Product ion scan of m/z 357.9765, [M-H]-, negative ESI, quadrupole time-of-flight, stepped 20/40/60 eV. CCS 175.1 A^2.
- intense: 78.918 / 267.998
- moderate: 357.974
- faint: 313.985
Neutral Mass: 358.9827
Precursor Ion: C13H13BrNO4S-
Fragments: 267.998 C11H11BrNO2-; 78.918 Br-
Formula: C13H14BrNO4S
Rdbe: 7
Groups: carboxylic acid, amide, methoxy, thioether, benzene ring, aryl bromide
Smiles: COc1ccc(Br)c(C(=O)NC2(C(=O)O)CCSC2)c1
